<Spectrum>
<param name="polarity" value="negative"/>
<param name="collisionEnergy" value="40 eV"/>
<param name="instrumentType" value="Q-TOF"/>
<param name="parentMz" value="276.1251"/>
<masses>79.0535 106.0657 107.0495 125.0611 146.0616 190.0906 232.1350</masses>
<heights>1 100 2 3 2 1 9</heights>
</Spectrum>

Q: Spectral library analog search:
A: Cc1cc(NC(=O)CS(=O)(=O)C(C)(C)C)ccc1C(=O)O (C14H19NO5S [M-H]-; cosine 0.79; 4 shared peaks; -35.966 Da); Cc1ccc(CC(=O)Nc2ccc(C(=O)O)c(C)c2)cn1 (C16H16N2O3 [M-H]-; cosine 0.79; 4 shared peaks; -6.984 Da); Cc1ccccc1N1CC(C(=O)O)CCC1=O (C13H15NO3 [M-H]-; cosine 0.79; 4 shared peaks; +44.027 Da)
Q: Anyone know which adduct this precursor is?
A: [M-H]-
Q: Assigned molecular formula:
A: C15H19NO4
Q: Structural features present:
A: carboxylic acid; amide; benzene ring
Q: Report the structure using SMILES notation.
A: Cc1cc(NC(=O)CCC2CCCO2)ccc1C(=O)O
Q: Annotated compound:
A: 2-methyl-4-[3-(oxolan-2-yl)propanamido]benzoic acid
